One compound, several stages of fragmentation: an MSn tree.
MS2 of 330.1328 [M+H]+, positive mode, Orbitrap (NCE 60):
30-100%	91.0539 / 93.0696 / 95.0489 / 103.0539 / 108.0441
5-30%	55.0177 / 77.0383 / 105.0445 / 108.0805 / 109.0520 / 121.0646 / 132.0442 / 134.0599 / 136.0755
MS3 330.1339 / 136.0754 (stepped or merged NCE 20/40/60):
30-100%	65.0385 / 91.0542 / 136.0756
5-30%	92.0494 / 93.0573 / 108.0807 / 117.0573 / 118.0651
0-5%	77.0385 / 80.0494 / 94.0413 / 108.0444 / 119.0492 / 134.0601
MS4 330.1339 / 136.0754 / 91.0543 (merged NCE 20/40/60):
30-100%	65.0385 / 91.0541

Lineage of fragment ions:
C18H20NO5+, minus C10H10O4 gives C8H10NO+, minus CH3NO gives C7H7+
{"formula": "C18H19NO5", "smiles": "O=C(O)CCC(=O)Nc1ccc(OCCOc2ccccc2)cc1", "name": "4-oxo-4-[4-(2-phenoxyethoxy)anilino]butanoic acid"}
